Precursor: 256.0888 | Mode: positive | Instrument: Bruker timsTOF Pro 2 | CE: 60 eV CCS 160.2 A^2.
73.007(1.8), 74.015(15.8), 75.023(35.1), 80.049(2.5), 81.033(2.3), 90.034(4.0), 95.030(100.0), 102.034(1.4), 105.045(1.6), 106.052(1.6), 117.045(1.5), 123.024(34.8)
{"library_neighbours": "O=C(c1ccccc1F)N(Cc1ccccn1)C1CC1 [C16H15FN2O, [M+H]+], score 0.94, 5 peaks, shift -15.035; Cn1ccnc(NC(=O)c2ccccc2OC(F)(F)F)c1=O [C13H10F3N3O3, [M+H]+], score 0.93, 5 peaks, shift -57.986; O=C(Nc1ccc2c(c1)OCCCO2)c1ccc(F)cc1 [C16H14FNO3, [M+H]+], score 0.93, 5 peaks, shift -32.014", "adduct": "[M+H]+", "formula": "C14H10FN3O", "smiles": "O=C(Nc1ccc2cn[nH]c2c1)c1ccccc1F"}
